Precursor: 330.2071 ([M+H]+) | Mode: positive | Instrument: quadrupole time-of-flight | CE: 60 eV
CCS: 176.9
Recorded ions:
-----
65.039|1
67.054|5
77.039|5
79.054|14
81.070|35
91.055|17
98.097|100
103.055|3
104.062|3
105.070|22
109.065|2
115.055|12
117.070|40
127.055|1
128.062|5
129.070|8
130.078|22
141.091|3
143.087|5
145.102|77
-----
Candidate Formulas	C20H27NO3 (+2.2 ppm), C18H24FN5 (-5.3 ppm), C13H24FN7O2 (+6.9 ppm); 18 CHNOPSFCl formulas within 10 ppm
Formula	C20H27NO3
Fragments	145.102 C11H13+; 117.070 C9H9+; 105.070 C8H9+; 98.097 C6H12N+; 81.070 C6H9+
Smiles	COC(=O)C1(NC(=O)Cc2ccc3c(c2)CCCC3)CCCCC1
